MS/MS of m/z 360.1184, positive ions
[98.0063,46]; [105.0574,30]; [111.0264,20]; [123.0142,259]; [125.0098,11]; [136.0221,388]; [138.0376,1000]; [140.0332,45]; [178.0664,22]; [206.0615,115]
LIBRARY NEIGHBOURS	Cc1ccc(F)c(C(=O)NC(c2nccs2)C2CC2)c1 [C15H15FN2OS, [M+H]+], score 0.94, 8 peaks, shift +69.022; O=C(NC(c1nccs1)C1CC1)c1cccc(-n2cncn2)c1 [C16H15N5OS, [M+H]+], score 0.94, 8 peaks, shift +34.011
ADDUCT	[M+H]+
FORMULA	C18H18FN3O2S
FRAGMENTS	138.0376 C7H8NS+; 136.0221 C7H6NS+; 123.0142 C6H5NS+
SMILES	O=C(NC(c1nccs1)C1CC1)c1cc(N2CCCC2=O)ccc1F
INSTRUMENT	Bruker timsTOF Pro 2
COLLISION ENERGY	40 eV
CCS	186.2
